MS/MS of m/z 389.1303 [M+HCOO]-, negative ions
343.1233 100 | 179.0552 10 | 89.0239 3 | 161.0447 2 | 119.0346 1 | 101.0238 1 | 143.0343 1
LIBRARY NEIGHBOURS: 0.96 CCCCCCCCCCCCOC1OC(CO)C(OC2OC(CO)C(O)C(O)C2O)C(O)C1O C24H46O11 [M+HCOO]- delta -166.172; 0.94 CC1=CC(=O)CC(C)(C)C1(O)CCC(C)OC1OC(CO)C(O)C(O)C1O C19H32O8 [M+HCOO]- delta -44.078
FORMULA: C12H24O11
NP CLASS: Carbohydrates; Saccharides
GROUPS: alcohol, glycoside
SMILES: OCC(O)C(O)C(OC1OC(CO)C(O)C(O)C1O)C(O)CO
REPORTED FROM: Helianthus annuus
INSTRUMENT: Orbitrap ID-X
COLLISION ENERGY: NCE 15
